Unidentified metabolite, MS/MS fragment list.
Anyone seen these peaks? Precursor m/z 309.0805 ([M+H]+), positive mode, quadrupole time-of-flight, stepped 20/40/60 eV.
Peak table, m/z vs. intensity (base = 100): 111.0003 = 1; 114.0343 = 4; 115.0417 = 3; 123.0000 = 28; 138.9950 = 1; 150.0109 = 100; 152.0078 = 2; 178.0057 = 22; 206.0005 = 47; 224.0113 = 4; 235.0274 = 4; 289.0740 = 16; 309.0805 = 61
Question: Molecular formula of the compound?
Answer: C15H14ClFN2O2
Question: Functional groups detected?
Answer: amide, benzene ring, piperidine, aryl chloride
Question: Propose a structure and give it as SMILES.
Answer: C1(F)CCCN(C(=O)c2coc(-c3ccccc3Cl)n2)C1
